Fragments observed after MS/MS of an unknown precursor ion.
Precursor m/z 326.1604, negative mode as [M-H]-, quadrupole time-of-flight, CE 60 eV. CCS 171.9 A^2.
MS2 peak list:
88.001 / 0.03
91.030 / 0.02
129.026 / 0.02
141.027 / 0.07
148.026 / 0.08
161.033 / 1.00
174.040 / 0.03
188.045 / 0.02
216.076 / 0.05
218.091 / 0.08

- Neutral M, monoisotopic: 327.1671
- Which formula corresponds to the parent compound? C15H20F3N5
- Any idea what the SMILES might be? CCn1cc(CN2CCCC(c3ncc(C(F)(F)F)[nH]3)C2)cn1
